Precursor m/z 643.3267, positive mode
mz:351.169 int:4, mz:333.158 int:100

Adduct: [2M+Na]+
Formula: C19H22N2O2
Fragments: 333.158 C19H22N2NaO2+
Instrument: Bruker timsTOF Pro 2
Collision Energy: 20 eV
Ccs: 271.5
